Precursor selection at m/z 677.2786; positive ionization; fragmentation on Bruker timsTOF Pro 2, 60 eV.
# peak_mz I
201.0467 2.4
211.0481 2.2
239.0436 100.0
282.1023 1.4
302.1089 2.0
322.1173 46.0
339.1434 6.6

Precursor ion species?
[2M+H]+
What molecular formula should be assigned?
C16H17F3N4O
Which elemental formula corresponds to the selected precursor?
C32H35F6N8O2+
Substructures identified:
amide, primary amine, benzene ring, piperidine, pyrazole, trifluoromethyl
What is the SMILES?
NC1CCCN(C(=O)c2cccc(-n3nccc3C(F)(F)F)c2)C1
